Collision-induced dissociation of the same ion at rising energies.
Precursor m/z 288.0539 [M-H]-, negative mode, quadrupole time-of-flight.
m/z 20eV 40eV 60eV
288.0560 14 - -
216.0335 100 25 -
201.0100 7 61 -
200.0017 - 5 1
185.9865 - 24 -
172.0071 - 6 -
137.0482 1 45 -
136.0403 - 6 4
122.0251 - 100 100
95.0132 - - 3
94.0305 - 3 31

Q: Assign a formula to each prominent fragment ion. 216.0335 C8H10NO4S-, 201.0100 C7H7NO4S-
Top-ranked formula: C11H15NO6S
Any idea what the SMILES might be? COc1ccc(S(=O)(=O)NCCC(=O)O)cc1OC
Q: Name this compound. 3-(3,4-dimethoxybenzenesulfonamido)propanoic acid
